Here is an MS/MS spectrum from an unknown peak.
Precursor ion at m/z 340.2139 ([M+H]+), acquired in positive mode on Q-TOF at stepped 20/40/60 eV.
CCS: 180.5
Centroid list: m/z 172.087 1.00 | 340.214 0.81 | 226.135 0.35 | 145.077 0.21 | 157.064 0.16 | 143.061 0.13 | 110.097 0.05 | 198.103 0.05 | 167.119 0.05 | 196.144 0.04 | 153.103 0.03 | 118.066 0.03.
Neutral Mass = 339.2059
Precursor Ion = C19H26N5O+
Fragments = 226.135 C14H16N3+; 172.087 C10H10N3+; 145.077 C9H9N2+
Formula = C19H25N5O
Rdbe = 10
Groups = amide, tertiary amine, aniline nitrogen, benzene ring, piperidine, pyrrolidine, pyrimidine
Smiles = Cc1ccc2ncnc(N3CCC(N4CCCC4C(N)=O)CC3)c2c1
Name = 1-[1-(6-methylquinazolin-4-yl)piperidin-4-yl]pyrrolidine-2-carboxamide
